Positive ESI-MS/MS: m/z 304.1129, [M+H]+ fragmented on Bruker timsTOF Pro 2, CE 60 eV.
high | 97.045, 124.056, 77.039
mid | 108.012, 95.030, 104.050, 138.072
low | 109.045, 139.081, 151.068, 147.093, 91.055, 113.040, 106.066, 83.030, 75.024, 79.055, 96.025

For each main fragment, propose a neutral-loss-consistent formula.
124.056 C7H7FN+, 108.012 C2H6NO2S+, 97.045 C6H6F+, 95.030 C6H4F+, 77.039 C6H5+
Loss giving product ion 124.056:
C5H12N2O3S
Top-ranked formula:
C12H18FN3O3S
Unsaturation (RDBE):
5
Best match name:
2-[(dimethylsulfamoyl)(methyl)amino]-N-(2-fluoro-5-methylphenyl)acetamide
Enter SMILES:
Cc1ccc(F)c(NC(=O)CN(C)S(=O)(=O)N(C)C)c1
